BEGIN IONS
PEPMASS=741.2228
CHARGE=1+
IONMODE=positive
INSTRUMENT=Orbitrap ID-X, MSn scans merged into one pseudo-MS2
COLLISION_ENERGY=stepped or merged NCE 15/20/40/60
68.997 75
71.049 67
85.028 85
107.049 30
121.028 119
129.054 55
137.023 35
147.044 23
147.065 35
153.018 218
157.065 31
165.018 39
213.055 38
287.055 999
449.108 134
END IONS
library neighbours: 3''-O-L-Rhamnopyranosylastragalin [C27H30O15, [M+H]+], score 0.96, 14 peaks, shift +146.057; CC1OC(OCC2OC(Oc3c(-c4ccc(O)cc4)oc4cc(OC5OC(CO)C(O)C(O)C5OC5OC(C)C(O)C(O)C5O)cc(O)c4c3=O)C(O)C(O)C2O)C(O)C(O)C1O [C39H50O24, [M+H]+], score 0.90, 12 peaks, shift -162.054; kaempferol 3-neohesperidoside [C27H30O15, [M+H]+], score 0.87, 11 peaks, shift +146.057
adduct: [M+H]+
neutral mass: 740.2164
formula: C33H40O19
np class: Shikimates and Phenylpropanoids / Flavonoids
smiles: CC1OC(OCC2OC(Oc3c(-c4ccc(O)cc4)oc4cc(O)cc(O)c4c3=O)C(OC3OC(C)C(O)C(O)C3O)C(O)C2O)C(O)C(O)C1O
name: Clitorin
